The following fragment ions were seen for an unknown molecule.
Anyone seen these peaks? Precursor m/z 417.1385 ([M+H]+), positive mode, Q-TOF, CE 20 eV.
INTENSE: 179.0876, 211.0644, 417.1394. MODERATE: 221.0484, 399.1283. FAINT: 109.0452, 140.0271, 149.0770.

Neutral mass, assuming [M+H]+: 417.1385 - 1.0073 = 416.1312 Da.
201 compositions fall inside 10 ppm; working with C22H22ClFN2O3 (+2.2 ppm; RDBE 12).
Which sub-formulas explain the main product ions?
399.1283 C22H21ClFN2O2+, loss of water (H2O)
179.0876 C11H12FO+, loss of C11H11ClN2O2
Which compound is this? N-[1-(2-chlorophenyl)-2-oxopyrrolidin-3-yl]-4-(4-fluorophenyl)oxane-4-carboxamide, C22H22ClFN2O3, SMILES C1COCCC1(C(=O)NC1CCN(c2ccccc2Cl)C1=O)c1ccc(F)cc1.
Stereochemistry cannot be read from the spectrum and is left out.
